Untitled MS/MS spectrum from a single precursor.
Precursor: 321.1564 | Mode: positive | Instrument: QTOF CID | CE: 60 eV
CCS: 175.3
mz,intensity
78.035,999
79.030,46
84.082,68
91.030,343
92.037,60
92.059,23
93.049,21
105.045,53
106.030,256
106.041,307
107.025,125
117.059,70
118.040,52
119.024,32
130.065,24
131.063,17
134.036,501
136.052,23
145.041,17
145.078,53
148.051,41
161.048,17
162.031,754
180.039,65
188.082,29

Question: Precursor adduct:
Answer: [M+H]+
Question: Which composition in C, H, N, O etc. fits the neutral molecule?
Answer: C15H20N4O4
Question: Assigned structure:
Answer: COCC1CN(C(=O)c2cccn3c(=O)[nH]nc23)CC(C)(C)O1
Question: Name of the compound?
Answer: 8-[6-(methoxymethyl)-2,2-dimethylmorpholine-4-carbonyl]-2H,3H-[1,2,4]triazolo[4,3-a]pyridin-3-one
